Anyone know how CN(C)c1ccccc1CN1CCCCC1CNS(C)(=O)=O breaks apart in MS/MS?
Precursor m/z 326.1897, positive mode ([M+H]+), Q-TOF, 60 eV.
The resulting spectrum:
dominant: 91.055, 118.065, 119.073, 134.097
minor: 93.070, 115.055, 117.058, 132.081
Ion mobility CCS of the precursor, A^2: 169.9
